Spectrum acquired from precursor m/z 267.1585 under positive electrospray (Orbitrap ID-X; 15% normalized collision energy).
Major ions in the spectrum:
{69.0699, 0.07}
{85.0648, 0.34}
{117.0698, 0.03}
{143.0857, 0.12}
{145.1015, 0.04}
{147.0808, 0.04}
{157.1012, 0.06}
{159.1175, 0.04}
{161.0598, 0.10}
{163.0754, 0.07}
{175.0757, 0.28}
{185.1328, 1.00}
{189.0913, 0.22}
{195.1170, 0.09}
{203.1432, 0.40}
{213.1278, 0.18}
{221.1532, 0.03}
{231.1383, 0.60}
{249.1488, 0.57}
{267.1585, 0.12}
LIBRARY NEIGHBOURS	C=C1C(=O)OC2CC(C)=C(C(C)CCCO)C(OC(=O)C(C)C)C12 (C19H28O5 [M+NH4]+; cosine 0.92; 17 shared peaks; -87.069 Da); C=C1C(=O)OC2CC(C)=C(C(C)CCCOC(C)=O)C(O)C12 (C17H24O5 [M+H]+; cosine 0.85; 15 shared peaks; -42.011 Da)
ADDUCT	[M+H]+
NEUTRAL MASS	266.1518
CANDIDATE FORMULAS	C9H23N4O3P (+1.7 ppm), C15H22O4 (-2.2 ppm), C8H19FN6O3 (+3.6 ppm); 7 CHNOPSFCl formulas within 5 ppm
FORMULA	C15H22O4
PRECURSOR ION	C15H23O4+
FRAGMENTS	249.1488 C15H21O3+; 231.1383 C15H19O2+; 203.1432 C14H19O+; 185.1328 C14H17+; 85.0648 C5H9O+
NEUTRAL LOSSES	H2O (water) to 249.1488, H4O2 (two waters) to 231.1383
GROUPS	lactone; alcohol
NAME	britannilactone
SMILES	C=C1C(=O)OC2CC(C)=C(C(C)CCCO)C(O)C12
